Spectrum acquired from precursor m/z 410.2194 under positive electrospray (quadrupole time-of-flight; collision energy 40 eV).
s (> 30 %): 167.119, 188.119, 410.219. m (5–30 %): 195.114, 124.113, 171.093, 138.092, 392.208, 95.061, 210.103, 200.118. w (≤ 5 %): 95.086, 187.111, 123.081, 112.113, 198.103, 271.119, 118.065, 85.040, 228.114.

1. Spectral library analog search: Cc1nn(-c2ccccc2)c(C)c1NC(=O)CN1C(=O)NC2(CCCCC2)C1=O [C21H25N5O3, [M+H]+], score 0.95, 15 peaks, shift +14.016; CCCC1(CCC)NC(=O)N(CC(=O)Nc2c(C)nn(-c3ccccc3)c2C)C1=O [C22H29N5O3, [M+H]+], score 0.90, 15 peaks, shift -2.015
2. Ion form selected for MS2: [M+H]+
3. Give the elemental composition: C22H27N5O3
4. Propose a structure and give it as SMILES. Cc1nn(-c2ccccc2)c(C)c1NC(=O)CN1C(=O)NC2(CCCCCC2)C1=O
